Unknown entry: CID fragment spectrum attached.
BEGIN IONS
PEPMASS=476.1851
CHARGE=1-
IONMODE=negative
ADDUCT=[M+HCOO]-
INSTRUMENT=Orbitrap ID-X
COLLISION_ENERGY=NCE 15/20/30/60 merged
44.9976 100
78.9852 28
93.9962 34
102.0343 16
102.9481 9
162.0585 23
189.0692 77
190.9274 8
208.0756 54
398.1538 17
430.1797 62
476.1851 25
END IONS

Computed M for [M+HCOO]-: 476.1851 - 44.9982 = 431.1869
Candidates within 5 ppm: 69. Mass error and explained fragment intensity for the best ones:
C16H30N7O3PS +0.1 ppm, 96%
C23H30FN3S2 +0.9 ppm, 96%
C22H29N3O4S -2.3 ppm, 96%
Coverage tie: C22H29N3O4S and C23H30FN3S2. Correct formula C22H29N3O4S, mass error -2.3 ppm, RDBE 10.
Candidate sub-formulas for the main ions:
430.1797 C22H28N3O4S-, loss of formic acid from the adduct (CH2O2)
398.1538 C21H24N3O3S-, loss of C2H6O3
208.0756 C6H14N3O3S-, loss of C17H16O3
189.0692 C7H13N2O2S-, loss of C16H17NO4
162.0585 C6H12NO2S-, loss of C17H18N2O4
102.0343 C7H4N-, loss of C16H26N2O6S
93.9962 CH4NO2S-, loss of C22H26N2O4
78.9852 CH3O2S-, loss of C22H27N3O4
Product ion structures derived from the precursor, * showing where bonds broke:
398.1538 *C1(CNC(=O)NC(c2ccccc2)c2ccccc2)CCN(S(C)(=O)=O)CC1
189.0692 *NCC1(*)CCN(S(C)(=O)=O)CC1
162.0585 *C1(*)CCN(S(C)(=O)=O)CC1
93.9962 *N(*)S(C)(=O)=O
Taken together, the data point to S(C)(=O)(=O)N1CCC(CNC(=O)NC(c2ccccc2)c2ccccc2)(OC)CC1 (C22H29N3O4S).
